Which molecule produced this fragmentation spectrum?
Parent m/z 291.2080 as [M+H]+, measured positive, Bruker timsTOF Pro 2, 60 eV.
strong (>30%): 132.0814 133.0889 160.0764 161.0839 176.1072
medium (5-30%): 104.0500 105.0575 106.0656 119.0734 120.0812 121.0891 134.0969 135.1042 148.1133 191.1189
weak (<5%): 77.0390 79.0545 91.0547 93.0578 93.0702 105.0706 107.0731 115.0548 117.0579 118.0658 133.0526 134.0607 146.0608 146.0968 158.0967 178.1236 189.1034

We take [M+H]+, so the intact neutral weighs 291.2080 - 1.0073 = 290.2007 Da.
10 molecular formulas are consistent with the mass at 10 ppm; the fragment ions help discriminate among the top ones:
C14H27FN2O3 +0.5 ppm, 6%
C17H26N2O2 +4.5 ppm, 100%
C12H27ClN6 +7.4 ppm, 29%
C12H24F2N6 -8.0 ppm, 21%
C10H23FN8O +9.8 ppm, 46%
Top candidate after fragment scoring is C17H26N2O2 at +4.5 ppm with RDBE 6.
Breaking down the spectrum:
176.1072 C11H14NO+, loss of C6H13NO
161.0839 C10H11NO+, loss of C7H16NO
160.0764 C10H10NO+, loss of C7H17NO
133.0889 C9H11N+, loss of C8H16NO2
132.0814 C9H10N+, loss of C8H17NO2
Parts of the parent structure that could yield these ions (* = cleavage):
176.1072 *C(=O)c1ccc(C(C)C)nc1CC
Identified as CCc1nc(C(C)C)ccc1C(=O)N(C)CC1(CO)CC1 (molecular formula C17H26N2O2).
